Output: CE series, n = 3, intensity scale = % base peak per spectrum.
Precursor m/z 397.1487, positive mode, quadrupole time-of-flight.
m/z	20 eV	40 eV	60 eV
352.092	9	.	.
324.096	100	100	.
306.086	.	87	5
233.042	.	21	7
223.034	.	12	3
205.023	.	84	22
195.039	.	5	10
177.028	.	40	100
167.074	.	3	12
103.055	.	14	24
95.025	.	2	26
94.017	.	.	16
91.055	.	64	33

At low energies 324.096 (C15H13F3N3O2+) dominates the spectrum; 177.028 (C6H4F3N2O+) does so at high energies.
1. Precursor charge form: [M+H]+
2. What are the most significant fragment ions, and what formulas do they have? 324.096 C15H13F3N3O2+, 205.023 C7H4F3N2O2+, 177.028 C6H4F3N2O+
3. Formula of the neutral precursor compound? C18H19F3N4O3
4. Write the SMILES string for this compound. CN(C)C(=O)C(Cc1ccccc1)NC(=O)c1ccc(OCC(F)(F)F)nn1
5. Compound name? N,N-dimethyl-3-phenyl-2-{[6-(2,2,2-trifluoroethoxy)pyridazin-3-yl]formamido}propanamide
